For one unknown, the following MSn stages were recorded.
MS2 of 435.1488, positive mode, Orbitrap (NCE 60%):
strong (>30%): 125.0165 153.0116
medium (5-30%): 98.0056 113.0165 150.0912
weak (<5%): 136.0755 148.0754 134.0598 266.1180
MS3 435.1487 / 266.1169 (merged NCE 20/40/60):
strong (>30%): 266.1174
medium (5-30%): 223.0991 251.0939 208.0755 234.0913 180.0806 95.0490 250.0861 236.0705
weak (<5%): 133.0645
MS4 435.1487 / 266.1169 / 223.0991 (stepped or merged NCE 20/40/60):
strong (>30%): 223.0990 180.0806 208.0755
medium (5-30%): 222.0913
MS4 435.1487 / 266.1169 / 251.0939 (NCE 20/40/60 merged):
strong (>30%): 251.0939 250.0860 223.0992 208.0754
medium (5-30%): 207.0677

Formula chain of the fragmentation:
C23H23N4O3S+, minus C6H7N3OS gives C17H16NO2+, minus C2H3O gives C15H13NO+
C23H23N4O3S+, minus C6H7N3OS gives C17H16NO2+, minus CH3 gives C16H13NO2+
Adduct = [M+H]+
Formula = C23H22N4O3S
Smiles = COc1ccc(C2=NN(C(=O)CSc3ncccn3)C(c3ccc(OC)cc3)C2)cc1
